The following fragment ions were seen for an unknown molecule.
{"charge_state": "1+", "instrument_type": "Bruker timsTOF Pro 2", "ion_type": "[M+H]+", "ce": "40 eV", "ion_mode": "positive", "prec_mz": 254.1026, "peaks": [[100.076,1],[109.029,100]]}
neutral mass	253.0950
fragments	109.029 C6H5O2+
formula	C12H15NO5
rdbe	6
smiles	Cc1occc1C(=O)N1CCCC(O)(C(=O)O)C1
